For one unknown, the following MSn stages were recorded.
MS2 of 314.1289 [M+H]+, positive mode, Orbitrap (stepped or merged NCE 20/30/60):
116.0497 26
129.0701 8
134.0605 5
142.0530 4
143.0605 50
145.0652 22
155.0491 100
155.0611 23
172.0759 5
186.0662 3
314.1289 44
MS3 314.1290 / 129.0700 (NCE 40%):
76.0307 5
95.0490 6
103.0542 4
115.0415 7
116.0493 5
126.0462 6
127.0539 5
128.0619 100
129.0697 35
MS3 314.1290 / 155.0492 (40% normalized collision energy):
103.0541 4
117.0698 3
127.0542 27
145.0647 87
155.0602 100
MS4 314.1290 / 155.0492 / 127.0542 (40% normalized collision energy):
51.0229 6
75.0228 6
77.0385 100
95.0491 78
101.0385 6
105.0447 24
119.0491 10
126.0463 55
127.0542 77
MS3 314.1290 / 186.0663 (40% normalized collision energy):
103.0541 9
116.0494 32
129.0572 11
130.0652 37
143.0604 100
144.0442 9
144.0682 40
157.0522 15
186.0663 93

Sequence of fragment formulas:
C20H16N3O+, minus C10H7N3O gives C10H9+
C20H16N3O+, minus C9H9N3 gives C11H7O+, minus CO gives C10H7+
C20H16N3O+, minus C10H8 gives C10H8N3O+
formula	C20H15N3O
smiles	O=C(NN=Cc1c[nH]c2ccccc12)c1cccc2ccccc12
